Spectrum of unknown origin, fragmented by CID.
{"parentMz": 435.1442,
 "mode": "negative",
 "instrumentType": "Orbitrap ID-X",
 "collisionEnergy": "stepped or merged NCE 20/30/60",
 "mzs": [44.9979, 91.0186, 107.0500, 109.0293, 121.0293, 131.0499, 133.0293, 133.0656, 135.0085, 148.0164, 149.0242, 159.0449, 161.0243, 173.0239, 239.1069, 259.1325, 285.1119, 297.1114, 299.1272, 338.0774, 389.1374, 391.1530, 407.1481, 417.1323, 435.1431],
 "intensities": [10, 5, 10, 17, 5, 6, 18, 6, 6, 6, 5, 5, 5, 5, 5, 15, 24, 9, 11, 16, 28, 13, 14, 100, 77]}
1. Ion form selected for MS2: [M-H]-
2. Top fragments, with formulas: 417.1323 C25H21O6-, 389.1374 C24H21O5-, 285.1119 C17H17O4-, 133.0293 C8H5O2-, 109.0293 C6H5O2-
3. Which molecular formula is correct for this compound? C25H24O7
4. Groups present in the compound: ketone, phenol, alcohol, benzene ring, prenyl
5. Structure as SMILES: CC(C)=CCc1c2c(c(O)c3c1OC1Oc4cc(O)ccc4C1(O)C3=O)C=CC(C)(C)O2
6. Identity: Erysenegalensein J
7. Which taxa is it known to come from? Erythrina senegalensis
